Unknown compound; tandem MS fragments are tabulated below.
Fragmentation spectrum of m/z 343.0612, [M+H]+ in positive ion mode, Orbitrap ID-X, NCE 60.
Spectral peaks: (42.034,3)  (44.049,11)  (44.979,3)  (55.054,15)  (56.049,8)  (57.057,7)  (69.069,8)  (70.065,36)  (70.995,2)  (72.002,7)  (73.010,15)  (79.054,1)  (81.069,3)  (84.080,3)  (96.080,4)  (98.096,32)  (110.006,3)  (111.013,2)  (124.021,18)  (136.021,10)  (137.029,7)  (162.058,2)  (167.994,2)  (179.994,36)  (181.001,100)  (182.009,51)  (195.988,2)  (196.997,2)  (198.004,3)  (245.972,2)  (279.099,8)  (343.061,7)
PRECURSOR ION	C14H19N2O2S3+
FORMULA	C14H18N2O2S3
RDBE	7
SMILES	Cc1csc(-c2csc(S(=O)(=O)N3CCCCCC3)c2)n1
NAME	1-{[4-(4-METHYL-1,3-THIAZOL-2-YL)THIOPHEN-2-YL]SULFONYL}AZEPANE
